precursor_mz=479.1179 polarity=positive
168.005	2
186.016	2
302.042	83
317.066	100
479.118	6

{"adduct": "[M+H]+", "formula": "C22H22O12", "neutral_losses": "C6H10O5 (an anhydrohexose) to 317.066", "smiles": "O1C(CO)C(O)C(O)C(O)C1Oc1cc2oc(-c3ccc(O)c(O)c3)cc(=O)c2c(O)c1OC", "name": "Nepitrin", "reported_from": "Salvia rosmarinus, Pentanema britannicum, Salvia officinalis, Salvia tomentosa, among others", "instrument": "Orbitrap ID-X", "collision_energy": "NCE 15/20/60 merged"}
